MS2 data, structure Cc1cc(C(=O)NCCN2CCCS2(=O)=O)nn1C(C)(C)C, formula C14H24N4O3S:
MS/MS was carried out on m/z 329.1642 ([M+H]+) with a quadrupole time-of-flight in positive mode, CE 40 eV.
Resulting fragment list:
strong (>30%): 108.057 109.041 148.044 152.083
medium (5-30%): 165.071
weak (<5%): 84.082 273.102
CCS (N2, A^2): 174.5
